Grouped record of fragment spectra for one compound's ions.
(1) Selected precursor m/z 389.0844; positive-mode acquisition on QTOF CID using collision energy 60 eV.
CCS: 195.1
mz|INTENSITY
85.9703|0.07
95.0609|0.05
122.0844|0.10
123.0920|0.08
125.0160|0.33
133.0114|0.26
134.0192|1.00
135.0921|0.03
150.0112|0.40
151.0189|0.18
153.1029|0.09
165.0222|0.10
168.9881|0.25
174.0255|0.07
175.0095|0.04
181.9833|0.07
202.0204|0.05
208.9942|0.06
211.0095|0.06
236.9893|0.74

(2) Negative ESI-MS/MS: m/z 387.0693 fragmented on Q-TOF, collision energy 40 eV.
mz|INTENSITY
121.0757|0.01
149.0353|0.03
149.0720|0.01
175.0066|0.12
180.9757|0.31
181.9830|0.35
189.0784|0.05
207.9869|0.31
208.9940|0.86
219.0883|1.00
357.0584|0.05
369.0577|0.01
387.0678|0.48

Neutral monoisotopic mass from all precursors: 388.0771 from 389.0844 as [M+H]+, 388.0766 from 387.0693 as [M-H]-.
1. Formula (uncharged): C18H17ClN4O2S
2. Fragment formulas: from the [M+H]+ precursor, 236.9893 C10H6ClN2OS+, 153.1029 C8H13N2O+, 125.0160 C7H6Cl+, 123.0920 C7H11N2+, 122.0844 C7H10N2+
3. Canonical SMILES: Cn1nccc1C1OCCC1C(=O)Nc1ncc(-c2ccc(Cl)cc2)s1
4. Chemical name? (2R,3R)-N-[5-(4-chlorophenyl)-1,3-thiazol-2-yl]-2-(1-methyl-1H-pyrazol-5-yl)oxolane-3-carboxamide
